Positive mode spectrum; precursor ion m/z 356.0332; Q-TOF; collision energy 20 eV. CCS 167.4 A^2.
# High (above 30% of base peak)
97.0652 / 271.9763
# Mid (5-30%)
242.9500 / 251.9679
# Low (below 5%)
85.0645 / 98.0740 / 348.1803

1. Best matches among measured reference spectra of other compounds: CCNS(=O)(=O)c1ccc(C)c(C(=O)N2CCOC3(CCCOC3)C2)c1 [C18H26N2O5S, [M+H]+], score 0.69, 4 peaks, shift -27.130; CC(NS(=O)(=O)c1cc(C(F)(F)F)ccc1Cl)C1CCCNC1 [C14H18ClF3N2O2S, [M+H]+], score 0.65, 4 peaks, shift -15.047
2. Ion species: [M+H-H2O]+
3. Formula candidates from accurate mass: C13H15ClF3NO4S (+0.7 ppm), C7H19ClF2N5O2PS2 (-2.5 ppm), C22H6F3NO2 (+3.8 ppm), C11H15Cl2F2N5OS (+6.0 ppm), C13H16Cl2F3N3S (-7.8 ppm); 162 CHNOPSFCl formulas within 10 ppm
4. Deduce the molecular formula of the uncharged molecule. C13H15ClF3NO4S
5. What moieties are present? alcohol; sulfonamide; benzene ring; trifluoromethyl; aryl chloride
6. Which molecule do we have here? 4-chloro-N-[(3-hydroxy-2-methyloxolan-3-yl)methyl]-2-(trifluoromethyl)benzene-1-sulfonamide
7. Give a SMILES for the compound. CC1OCCC1(O)CNS(=O)(=O)c1ccc(Cl)cc1C(F)(F)F
